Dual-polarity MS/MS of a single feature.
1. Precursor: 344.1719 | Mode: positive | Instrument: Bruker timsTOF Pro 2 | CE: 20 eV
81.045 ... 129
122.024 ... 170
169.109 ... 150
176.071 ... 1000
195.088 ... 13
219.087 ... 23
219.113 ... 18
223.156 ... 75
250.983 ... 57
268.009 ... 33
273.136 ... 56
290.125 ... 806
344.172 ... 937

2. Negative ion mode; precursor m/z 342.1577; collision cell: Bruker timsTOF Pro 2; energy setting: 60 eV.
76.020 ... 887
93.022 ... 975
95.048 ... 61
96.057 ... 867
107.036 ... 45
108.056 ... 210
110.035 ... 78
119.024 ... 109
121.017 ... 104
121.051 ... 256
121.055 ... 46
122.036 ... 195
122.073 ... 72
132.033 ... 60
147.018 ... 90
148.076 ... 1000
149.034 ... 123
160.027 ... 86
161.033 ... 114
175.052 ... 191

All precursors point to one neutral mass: 343.1646 from 344.1719 as [M+H]+, 343.1650 from 342.1577 as [M-H]-.
{"formula": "C17H21N5O3", "fragments": "from the [M+H]+ precursor, 290.125 C13H16N5O3+, 176.071 C10H10NO2+, 169.109 C7H13N4O+, 122.024 C6H4NO2+, 81.045 C4H5N2+", "name": "4-[6-(cyclopropylmethoxy)pyridine-3-carbonyl]-2-(3-methyl-1H-1,2,4-triazol-5-yl)morpholine", "smiles": "Cc1n[nH]c(C2CN(C(=O)c3ccc(OCC4CC4)nc3)CCO2)n1"}
